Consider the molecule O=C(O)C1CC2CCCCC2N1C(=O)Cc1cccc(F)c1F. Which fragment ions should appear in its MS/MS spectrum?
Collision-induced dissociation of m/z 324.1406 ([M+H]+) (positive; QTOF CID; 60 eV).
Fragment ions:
77.039 3 C6H5+
79.055 10 C6H7+
81.070 22 C6H9+
82.065 3 C5H8N+
91.055 3
101.020 7
107.030 6 C7H4F+
107.086 5 C8H11+
124.113 38 C8H14N+
127.036 100 C7H5F2+
CCS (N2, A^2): 170.8
